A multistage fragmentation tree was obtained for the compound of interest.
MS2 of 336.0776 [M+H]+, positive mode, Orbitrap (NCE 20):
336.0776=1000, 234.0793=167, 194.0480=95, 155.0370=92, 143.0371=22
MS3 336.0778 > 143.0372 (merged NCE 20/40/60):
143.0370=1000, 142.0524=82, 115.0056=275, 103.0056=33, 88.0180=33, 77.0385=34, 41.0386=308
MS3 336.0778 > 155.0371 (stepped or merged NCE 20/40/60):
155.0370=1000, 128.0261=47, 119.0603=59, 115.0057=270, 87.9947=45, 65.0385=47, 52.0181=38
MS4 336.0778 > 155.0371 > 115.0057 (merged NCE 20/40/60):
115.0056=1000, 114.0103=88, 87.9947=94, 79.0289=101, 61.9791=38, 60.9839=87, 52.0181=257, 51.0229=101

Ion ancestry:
C15H16Cl2N5+ -(C9H8ClN3)-> C6H8ClN2+
C15H16Cl2N5+ -(C8H8ClN3)-> C7H8ClN2+ -(C3H4)-> C4H4ClN2+
Composition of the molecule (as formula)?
C15H15Cl2N5
Canonical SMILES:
c1(C)nc(N2CC(Cn3cc(Cl)cn3)C2)c(C#N)c(C)c1Cl
